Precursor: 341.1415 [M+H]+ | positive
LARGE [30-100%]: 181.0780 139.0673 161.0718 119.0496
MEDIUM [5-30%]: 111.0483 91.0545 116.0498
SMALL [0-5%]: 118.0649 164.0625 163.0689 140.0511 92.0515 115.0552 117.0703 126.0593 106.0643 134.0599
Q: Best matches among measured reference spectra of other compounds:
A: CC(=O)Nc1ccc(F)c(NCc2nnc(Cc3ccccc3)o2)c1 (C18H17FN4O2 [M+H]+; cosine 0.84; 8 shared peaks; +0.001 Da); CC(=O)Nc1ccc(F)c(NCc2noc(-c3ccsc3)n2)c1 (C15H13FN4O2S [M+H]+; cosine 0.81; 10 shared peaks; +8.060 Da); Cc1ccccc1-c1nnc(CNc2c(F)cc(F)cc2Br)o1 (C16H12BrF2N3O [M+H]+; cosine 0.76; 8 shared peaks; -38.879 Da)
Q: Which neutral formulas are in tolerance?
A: C20H21ClN2O (-0.1 ppm), C18H17FN4O2 (+2.0 ppm), C10H21FN6O4S (+3.9 ppm), C19H26Cl2O (-5.4 ppm), C16H16F4N4 (+9.2 ppm); 63 CHNOPSFCl formulas within 10 ppm
Q: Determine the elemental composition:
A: C18H17FN4O2
Q: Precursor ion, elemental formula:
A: C18H18FN4O2+
Q: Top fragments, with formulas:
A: 181.0780 C9H10FN2O+; 164.0625 C8H7FN3+; 139.0673 C7H8FN2+; 119.0496 C8H7O+; 118.0649 C8H8N+; 116.0498 C8H6N+; 111.0483 C6H6FN+; 91.0545 C7H7+
Q: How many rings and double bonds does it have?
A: 12
Q: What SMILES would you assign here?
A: CC(=O)Nc1ccc(F)c(NCc2nnc(-c3ccccc3C)o2)c1
Q: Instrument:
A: Bruker timsTOF Pro 2
Q: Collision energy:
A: 40 eV
Q: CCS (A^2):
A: 178.3
